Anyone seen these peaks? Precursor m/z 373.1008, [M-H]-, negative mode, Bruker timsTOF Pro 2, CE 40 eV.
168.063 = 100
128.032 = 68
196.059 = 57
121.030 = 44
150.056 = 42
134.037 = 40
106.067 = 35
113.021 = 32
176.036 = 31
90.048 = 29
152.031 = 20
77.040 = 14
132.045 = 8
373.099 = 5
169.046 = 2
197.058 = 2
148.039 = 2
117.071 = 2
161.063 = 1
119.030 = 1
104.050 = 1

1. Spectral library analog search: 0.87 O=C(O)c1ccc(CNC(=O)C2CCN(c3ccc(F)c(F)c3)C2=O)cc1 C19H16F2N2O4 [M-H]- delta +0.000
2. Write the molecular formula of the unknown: C19H16F2N2O4
3. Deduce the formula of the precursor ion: C19H15F2N2O4-
4. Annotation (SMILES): O=C(O)c1ccc(CNC(=O)C2CCN(c3cc(F)cc(F)c3)C2=O)cc1
